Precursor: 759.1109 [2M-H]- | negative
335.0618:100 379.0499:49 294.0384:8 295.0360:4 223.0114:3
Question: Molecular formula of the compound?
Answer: C17H17ClN2O4S
Question: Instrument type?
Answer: Bruker timsTOF Pro 2
Question: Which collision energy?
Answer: 40 eV
Question: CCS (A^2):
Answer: 263.0
